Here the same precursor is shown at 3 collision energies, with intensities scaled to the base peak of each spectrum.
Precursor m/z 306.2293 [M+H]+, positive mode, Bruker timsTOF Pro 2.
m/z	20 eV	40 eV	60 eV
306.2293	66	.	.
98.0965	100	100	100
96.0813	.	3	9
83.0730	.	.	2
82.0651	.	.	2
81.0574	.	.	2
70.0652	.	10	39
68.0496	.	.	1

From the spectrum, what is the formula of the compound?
C16H27N5O
Proposed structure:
CCn1ccnc1C(=O)N1CCN(C2CCCN(C)C2)CC1
